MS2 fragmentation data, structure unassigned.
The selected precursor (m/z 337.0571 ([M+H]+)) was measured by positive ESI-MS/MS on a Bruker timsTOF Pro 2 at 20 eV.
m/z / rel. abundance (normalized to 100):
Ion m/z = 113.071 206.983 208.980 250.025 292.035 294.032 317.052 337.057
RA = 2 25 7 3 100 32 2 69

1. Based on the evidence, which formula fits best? C13H12ClF3N2O3
2. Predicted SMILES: O1CCN(C(=O)c2cc(Cl)cc(C(F)(F)F)c2)CC1C(N)=O
3. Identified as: 4-[3-chloro-5-(trifluoromethyl)benzoyl]morpholine-2-carboxamide
